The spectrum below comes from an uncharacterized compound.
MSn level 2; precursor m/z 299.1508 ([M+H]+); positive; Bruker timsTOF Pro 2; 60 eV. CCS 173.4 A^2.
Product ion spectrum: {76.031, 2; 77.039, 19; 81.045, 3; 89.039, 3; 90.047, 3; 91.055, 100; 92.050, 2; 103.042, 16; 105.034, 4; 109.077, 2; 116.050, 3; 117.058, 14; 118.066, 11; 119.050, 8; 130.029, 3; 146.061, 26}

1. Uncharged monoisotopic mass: 298.1430
2. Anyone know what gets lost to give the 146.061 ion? C7H11N3O
3. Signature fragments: 91.055 = benzyl/tropylium, 77.039 = phenyl
4. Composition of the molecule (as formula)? C16H18N4O2
5. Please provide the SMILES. COc1ccc(CNC2CCOC2c2ccn[nH]2)cc1C#N
